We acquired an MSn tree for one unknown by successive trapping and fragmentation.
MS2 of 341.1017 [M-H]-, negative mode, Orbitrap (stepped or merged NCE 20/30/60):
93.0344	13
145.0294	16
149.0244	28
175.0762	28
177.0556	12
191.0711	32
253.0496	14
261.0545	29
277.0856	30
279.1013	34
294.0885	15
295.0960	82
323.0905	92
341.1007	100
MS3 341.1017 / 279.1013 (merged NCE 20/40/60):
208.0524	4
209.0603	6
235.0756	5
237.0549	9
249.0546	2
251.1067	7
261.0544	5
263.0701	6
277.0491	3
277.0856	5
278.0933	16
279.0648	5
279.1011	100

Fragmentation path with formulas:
C19H17O6-, minus CH2O3 gives C18H15O3-
1. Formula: C19H18O6
2. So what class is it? Benzenoids > Tetralins
3. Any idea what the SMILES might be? CC1CC(=O)C2=C(C1)C1OC1C1(O)C2C(=O)c2cccc(O)c2C1O
